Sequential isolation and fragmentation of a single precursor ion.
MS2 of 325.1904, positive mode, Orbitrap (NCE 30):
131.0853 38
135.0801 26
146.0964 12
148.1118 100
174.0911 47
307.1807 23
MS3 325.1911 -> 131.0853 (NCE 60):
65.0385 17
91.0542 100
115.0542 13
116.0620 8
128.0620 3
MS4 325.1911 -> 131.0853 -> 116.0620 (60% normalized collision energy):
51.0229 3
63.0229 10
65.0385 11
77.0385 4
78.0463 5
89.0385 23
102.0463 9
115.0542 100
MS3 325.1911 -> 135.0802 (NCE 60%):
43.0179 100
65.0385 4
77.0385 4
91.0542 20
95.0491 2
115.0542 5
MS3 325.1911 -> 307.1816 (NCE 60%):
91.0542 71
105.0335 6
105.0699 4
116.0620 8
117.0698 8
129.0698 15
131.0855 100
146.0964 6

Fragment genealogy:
C20H25N2O2+ -(C10H14N2O2)-> C10H11+ -(CH3)-> C9H8+
C20H25N2O2+ -(C11H14N2O)-> C9H11O+
C20H25N2O2+ -(H2O)-> C20H23N2O+
Which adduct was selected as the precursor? [M+H]+
State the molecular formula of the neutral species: C20H24N2O2
Structure, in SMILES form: C(C)(O)c1ccc(CNC(=O)N2CCC(c3ccccc3)C2)cc1
